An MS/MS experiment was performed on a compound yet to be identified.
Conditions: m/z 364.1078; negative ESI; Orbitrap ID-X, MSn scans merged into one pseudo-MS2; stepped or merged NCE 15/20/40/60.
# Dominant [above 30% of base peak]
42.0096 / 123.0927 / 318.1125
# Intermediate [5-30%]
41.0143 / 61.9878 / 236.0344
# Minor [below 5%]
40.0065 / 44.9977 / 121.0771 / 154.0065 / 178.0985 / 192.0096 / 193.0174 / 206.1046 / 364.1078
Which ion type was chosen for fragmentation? [M+Cl]-
Molecular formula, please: C17H19N3O4
What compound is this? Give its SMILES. c1(OC)cccc(N2CC(NC(=O)NCc3ccco3)CC2=O)c1
